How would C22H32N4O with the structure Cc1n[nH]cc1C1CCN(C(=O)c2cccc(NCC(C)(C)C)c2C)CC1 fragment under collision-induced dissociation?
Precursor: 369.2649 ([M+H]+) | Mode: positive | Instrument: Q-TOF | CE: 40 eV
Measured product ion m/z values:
(95.061,21%) [C5H7N2+]
(106.066,19%) [C7H8N+]
(108.081,9%) [C7H10N+]
(120.081,17%) [C8H10N+]
(134.061,54%) [C8H8NO+]
(135.092,7%) [C8H11N2+]
(149.108,34%) [C9H13N2+]
(164.083,52%) [C8H10N3O+]
(176.144,35%) [C12H18N+]
(192.114,24%) [C10H14N3O+]
(204.139,100%) [C13H18NO+]
(299.187,22%) [C17H23N4O+]
CCS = 205.3
